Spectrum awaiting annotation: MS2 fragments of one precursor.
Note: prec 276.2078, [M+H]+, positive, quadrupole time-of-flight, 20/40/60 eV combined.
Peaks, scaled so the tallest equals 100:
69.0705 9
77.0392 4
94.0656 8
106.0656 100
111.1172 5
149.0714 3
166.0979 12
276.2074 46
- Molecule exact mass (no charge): 275.1998
- Deduce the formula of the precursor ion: C16H26N3O+
- Annotate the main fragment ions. 166.0979 C8H12N3O+, 106.0656 C7H8N+, 69.0705 C5H9+
- Determine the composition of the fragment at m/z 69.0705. C5H9+
- Assign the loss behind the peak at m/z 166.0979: C8H14
- Diagnostic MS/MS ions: 77.0392 = phenyl
- What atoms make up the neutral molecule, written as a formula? C16H25N3O
- Note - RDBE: 6
- Annotated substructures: aniline nitrogen, urea, benzene ring
- Output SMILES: CC1CCCCC1CNc1ccc(CNC(N)=O)cc1
